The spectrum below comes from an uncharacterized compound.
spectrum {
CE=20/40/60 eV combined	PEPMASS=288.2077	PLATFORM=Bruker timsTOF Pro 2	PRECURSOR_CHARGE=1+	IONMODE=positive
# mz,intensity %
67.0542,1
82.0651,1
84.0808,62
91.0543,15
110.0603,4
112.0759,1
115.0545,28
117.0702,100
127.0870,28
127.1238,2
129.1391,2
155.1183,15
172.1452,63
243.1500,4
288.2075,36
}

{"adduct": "[M+H]+", "formula": "C17H25N3O", "name": "N-(2,3-dihydro-1H-inden-1-yl)-3-(dimethylamino)piperidine-1-carboxamide", "smiles": "CN(C)C1CCCN(C(=O)NC2CCc3ccccc32)C1"}
